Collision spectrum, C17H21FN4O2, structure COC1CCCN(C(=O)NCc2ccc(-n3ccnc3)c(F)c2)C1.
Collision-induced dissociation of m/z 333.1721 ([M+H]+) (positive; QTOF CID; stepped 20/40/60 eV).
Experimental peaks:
# high (over 30%)
176.0750 [C10H9FN2+]; 218.0731 [C11H9FN3O+]; 333.1731 [C17H22FN4O2+]
# mid (5 to 30%)
148.0561
# low (up to 5%)
156.0682 [C10H8N2+]; 162.0590 [C9H7FN2+]; 175.0671 [C10H8FN2+]
CCS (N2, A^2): 188.1
